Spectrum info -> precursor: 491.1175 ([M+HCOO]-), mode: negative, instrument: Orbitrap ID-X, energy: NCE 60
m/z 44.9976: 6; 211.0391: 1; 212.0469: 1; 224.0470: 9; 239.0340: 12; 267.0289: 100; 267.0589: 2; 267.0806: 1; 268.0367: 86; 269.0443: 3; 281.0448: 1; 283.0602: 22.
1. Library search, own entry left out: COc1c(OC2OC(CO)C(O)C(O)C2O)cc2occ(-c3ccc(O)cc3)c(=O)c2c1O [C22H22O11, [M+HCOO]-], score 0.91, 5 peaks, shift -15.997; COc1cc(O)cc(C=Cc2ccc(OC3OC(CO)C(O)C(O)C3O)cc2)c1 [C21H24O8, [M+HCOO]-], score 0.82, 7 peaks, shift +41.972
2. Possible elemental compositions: C18H23F5O5S (+1.5 ppm), C14H25F2N4O6PS (-1.7 ppm), C22H21F2N2O4P (-3.1 ppm), C22H22O10 (-4.5 ppm); 157 CHNOPSFCl formulas within 5 ppm
3. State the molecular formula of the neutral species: C22H22O10
4. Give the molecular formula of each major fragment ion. 283.0602 C16H11O5-; 268.0367 C15H8O5-; 267.0289 C15H7O5-; 239.0340 C14H7O4-; 224.0470 C14H8O3-
5. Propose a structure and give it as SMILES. COc1c(OC2OC(CO)C(O)C(O)C2O)cc2oc(-c3ccccc3)cc(=O)c2c1O
6. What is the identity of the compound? Oroxylin 7-O-glucoside
